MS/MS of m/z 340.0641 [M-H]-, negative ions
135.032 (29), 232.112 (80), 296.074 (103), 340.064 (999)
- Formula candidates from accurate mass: C10H19N3O6S2 (-0.4 ppm), C18H15NO4S (-2.4 ppm), C7H16F4N5O2PS (+4.5 ppm); 49 CHNOPSFCl formulas within 5 ppm
- Formula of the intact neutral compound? C18H15NO4S
- Loss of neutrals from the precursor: CO2 (carbon dioxide) to 296.074
- Translate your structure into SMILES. Cc1ccc(S(=O)(=O)Nc2ccccc2C(=O)O)c2ccccc12
- Name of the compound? 2-{[(4-methyl-1-naphthyl)sulfonyl]amino}benzoic acid
- Instrument: Orbitrap ID-X
- Which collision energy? NCE 20
